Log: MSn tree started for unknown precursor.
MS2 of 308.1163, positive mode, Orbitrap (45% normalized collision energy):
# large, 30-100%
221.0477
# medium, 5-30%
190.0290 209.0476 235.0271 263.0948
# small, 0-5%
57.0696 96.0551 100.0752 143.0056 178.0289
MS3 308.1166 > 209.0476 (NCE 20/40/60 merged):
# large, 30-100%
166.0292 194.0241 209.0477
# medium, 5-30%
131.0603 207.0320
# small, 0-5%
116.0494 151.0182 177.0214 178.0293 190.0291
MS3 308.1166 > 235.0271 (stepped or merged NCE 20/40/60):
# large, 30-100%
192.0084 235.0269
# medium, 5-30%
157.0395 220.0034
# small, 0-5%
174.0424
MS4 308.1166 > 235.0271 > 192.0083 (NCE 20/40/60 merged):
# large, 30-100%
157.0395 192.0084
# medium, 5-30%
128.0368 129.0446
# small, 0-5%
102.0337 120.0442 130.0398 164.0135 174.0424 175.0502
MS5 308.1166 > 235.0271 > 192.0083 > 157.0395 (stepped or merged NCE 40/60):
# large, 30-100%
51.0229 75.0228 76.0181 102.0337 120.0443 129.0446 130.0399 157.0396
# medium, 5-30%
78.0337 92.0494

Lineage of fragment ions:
C15H19ClN3O2+ -(C5H9NO)-> C10H10ClN2O+
{"adduct": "[M+H]+", "formula": "C15H18ClN3O2", "smiles": "COc1ccc2ncc(Cl)c(NCC(C)(C)C(N)=O)c2c1"}
